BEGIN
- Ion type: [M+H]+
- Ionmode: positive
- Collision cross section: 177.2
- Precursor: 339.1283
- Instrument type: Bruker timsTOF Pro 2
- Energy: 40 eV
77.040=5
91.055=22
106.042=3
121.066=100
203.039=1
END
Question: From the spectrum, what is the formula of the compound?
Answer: C18H18N4OS
Question: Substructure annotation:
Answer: methoxy, thioether, benzene ring, pyridine
Question: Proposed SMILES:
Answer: c1(OC)cccc(CSc2nnc(-c3ccccn3)n2CC=C)c1
